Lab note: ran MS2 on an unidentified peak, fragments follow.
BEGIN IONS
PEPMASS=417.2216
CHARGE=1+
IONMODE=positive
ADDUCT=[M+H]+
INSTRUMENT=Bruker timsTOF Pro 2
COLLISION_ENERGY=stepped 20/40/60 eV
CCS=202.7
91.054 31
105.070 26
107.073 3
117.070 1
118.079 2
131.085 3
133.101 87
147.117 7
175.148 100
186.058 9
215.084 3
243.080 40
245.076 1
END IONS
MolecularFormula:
C23H32N2O3S
In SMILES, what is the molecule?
Cc1ccc(S(C)(=O)=O)cc1NC(=O)CNC(c1ccc(C(C)C)cc1)C(C)C
